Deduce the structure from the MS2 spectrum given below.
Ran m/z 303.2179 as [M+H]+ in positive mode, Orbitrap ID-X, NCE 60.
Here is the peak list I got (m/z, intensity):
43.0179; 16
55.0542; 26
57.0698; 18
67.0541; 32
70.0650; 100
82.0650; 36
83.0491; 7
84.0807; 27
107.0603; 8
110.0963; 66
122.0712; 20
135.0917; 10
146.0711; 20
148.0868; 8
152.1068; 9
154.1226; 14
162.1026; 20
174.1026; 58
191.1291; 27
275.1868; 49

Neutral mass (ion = [M+H]+): 303.2179 - 1.0073 = 302.2106 Da.
Candidates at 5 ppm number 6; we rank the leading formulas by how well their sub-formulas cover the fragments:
C17H26N4O -0.1 ppm, 100%
C14H27FN4O2 -3.9 ppm, 61%
C10H23FN10 +5.0 ppm, 60%
C17H34S2 +1.4 ppm, 22%
C16H30O5 +4.3 ppm, 17%
In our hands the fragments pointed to C17H26N4O: -0.1 ppm, RDBE 7.
Fragments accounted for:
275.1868 C15H23N4O+, loss of ethylene (C2H4)
174.1026 C10H12N3+, loss of C7H15NO
110.0963 C7H12N+, loss of C10H15N3O
82.0650 C5H8N+, loss of C12H19N3O
70.0650 C4H8N+, loss of C13H19N3O; pyrrolinium (proline/pyrrolidine immonium)
Product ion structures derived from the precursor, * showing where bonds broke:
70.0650 *C1CCN(*)C1
Verdict: c1nc(NC2CCN(C3CCOCC3)C2)cc(C2CCC2)n1 (formula C17H26N4O).
